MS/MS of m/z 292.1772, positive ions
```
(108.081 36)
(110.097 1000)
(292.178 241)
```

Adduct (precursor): [M+H]+
Q: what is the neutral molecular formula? C14H21N5O2
In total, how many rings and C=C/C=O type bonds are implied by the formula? 7
SMILES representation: C1CCC2(C(=O)Nc3cnn(CC(=O)NC)c3)CCCN12
Instrument: Bruker timsTOF Pro 2
Which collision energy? stepped 20/40/60 eV
Collision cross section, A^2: 167.6
